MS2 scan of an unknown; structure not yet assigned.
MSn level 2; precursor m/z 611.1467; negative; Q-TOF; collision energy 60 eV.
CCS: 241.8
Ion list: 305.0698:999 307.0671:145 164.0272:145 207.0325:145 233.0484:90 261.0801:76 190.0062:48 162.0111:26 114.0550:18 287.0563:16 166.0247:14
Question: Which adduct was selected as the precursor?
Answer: [2M-H]-
Question: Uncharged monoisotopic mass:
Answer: 306.0771
Question: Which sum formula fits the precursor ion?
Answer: C30H29Cl2N4O6-
Question: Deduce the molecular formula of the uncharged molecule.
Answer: C15H15ClN2O3
Question: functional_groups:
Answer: carboxylic acid, amide, benzene ring, indole, aryl chloride
Question: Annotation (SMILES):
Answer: O=C(Cc1c[nH]c2ccc(Cl)cc12)NC1CC(C(=O)O)C1
